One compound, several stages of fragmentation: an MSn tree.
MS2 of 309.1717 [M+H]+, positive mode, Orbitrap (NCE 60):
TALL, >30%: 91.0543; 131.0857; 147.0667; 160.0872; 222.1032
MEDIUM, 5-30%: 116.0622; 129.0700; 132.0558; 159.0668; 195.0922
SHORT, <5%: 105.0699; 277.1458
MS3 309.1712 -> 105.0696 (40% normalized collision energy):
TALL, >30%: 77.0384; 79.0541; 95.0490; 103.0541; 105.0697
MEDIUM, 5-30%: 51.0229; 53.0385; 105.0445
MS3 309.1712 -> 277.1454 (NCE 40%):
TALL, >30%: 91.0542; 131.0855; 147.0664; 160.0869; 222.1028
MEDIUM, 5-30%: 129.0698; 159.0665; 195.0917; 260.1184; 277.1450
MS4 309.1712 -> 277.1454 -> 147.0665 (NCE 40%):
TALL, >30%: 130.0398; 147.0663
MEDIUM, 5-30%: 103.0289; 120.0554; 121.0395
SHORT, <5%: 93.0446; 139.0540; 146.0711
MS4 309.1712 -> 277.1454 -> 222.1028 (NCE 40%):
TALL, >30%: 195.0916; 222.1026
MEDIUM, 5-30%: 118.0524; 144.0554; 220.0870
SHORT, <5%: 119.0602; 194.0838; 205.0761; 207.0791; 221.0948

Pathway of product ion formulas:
C18H21N4O+ -(C10H12N4O)-> C8H9+
C18H21N4O+ -(CH4O)-> C17H17N4+ -(C10H10)-> C7H7N4+
C18H21N4O+ -(CH4O)-> C17H17N4+ -(C3H5N)-> C14H12N3+
1. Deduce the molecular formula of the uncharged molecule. C18H20N4O
2. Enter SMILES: CCC(CNc1ncnc2cnccc12)(OC)c1ccccc1
